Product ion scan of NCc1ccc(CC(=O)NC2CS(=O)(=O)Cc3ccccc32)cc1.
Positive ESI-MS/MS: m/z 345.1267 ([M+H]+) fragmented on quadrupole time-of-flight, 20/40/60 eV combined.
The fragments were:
91.0551 11 C7H7+
103.0551 9 C8H7+
105.0708 100 C8H9+
115.0549 25 C9H7+
117.0708 97 C9H9+
131.0500 71 C9H7O+
181.0325 24 C9H9O2S+
328.1010 58 C18H18NO3S+
